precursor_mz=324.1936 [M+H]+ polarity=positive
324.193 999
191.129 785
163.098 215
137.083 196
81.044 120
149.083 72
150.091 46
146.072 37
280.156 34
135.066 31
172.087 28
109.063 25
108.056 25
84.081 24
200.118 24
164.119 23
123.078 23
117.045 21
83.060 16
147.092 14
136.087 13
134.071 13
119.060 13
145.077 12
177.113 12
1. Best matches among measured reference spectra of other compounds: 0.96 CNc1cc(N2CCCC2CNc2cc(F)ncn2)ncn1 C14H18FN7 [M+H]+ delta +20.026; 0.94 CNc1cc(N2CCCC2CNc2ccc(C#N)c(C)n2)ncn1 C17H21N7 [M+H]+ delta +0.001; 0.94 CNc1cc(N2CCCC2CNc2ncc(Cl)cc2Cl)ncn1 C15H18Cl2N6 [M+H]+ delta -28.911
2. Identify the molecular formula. C17H21N7
3. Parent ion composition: C17H22N7+
4. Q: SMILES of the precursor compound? CNc1cc(N2CCCC2CNc2cccc(CC#N)n2)ncn1
5. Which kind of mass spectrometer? Bruker timsTOF Pro 2
6. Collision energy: 20/40/60 eV combined
7. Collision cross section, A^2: 175.7
